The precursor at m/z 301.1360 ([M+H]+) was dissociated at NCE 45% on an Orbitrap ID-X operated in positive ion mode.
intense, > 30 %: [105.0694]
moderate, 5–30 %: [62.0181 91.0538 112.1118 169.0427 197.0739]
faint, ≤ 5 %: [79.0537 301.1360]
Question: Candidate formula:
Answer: C17H20N2OS
Question: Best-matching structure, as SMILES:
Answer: Cc1nc(-c2ccc(C(=O)NC3CCCCC3)cc2)cs1
